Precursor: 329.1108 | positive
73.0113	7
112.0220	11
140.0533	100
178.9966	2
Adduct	[M+H]+
Formula	C13H20N4O2S2
Fragments	140.0533 C7H10NS+; 112.0220 C5H6NS+
Smiles	S(=O)(=O)(NC(CC)c1ncc(C)s1)c1cnn(C(C)C)c1
Instrument	Bruker timsTOF Pro 2
Collision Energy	20/40/60 eV combined
Ccs	176.7
